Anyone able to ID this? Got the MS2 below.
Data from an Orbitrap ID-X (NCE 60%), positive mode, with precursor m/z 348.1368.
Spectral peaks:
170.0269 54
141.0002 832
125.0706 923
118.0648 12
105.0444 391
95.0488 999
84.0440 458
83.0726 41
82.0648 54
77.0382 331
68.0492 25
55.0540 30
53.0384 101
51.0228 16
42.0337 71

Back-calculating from [M+H]+, 348.1368 - 1.0073 yields a neutral mass of 347.1295 Da.
Considering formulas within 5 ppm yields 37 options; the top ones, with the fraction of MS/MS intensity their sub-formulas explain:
C12H22ClN7OS 0.0 ppm, 100%
C11H22N7O2PS +0.6 ppm, 100%
C10H18FN9O2S +2.0 ppm, 100%
C17H21N3O3S -2.4 ppm, 100%
C15H15F2N7O -3.1 ppm, 81%
Coverage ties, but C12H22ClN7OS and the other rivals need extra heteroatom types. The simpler C17H21N3O3S is right (-2.4 ppm; RDBE 9).
Diagnostic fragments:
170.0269 C7H8NO2S+, loss of C10H14N2O
141.0002 C6H5O2S+, loss of C11H17N3O
125.0706 C6H9N2O+, loss of C11H13NO2S
105.0444 C6H5N2+, loss of C11H17NO3S
77.0382 C6H5+, loss of C11H17N3O3S; phenyl
53.0384 C4H5+, loss of C13H17N3O3S
42.0337 C2H4N+, loss of C15H18N2O3S
Substructures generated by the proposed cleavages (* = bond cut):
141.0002 *S(=O)(=O)c1ccccc1
125.0706 *Oc1cc(C)nc(C)n1
105.0444 *c1cc(C)nc(C)n1
77.0382 *c1ccccc1
We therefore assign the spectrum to n1c(C)cc(OC2CCN(S(=O)(=O)c3ccccc3)CC2)nc1C, a compound of formula C17H21N3O3S.
